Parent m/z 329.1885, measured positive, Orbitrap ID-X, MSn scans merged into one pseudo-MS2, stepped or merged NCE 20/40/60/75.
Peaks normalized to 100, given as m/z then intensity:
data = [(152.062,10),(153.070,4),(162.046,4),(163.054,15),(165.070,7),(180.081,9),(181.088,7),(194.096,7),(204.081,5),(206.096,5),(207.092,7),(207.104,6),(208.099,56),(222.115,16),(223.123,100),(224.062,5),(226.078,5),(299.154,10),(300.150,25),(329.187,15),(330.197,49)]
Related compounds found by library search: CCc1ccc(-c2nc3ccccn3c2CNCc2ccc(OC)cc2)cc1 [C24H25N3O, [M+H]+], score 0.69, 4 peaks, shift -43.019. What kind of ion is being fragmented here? [M]+. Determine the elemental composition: C22H23N3. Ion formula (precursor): C22H23N3+. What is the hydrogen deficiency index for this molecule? 13. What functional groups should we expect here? aniline nitrogen; benzene ring. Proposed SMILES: CC1=CC(=C(c2ccc(N)c(C)c2)c2ccc(N)c(C)c2)C=CC1=N. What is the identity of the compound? new fuchsin free base.
